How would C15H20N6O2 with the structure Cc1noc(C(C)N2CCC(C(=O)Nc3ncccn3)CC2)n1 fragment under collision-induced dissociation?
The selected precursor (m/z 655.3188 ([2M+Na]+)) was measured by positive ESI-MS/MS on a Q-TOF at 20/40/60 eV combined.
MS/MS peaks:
Big peaks (over 30%) | 255.122 339.155
Small peaks (up to 5%) | 138.097 233.127
CCS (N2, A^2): 250.1
